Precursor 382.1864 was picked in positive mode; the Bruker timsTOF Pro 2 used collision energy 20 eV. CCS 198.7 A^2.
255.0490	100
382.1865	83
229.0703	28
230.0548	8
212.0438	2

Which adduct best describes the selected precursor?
[M+Na]+
Mass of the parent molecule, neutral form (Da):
359.1957
Suggest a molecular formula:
C18H25N5O3
Exercise: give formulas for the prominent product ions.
255.0490 C10H8N4NaO3+; 230.0548 C9H9N3NaO3+; 229.0703 C9H10N4NaO2+
What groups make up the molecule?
amide, imide, nitrile, urea
Enter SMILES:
Cc1nn(CC(=O)NC(=O)NC2CCCC(C)C2C)c(=O)c(C#N)c1C
Identified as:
1-[2-(5-cyano-3,4-dimethyl-6-oxo-1,6-dihydropyridazin-1-yl)acetyl]-3-(2,3-dimethylcyclohexyl)urea
